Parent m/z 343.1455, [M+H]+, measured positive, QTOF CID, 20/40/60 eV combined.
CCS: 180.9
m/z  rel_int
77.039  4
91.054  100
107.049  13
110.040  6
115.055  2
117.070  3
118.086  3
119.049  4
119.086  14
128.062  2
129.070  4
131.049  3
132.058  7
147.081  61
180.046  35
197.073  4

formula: C19H19FN2O3
smiles: C=CCOc1ccccc1CNC(=O)c1cc(NC(C)=O)ccc1F
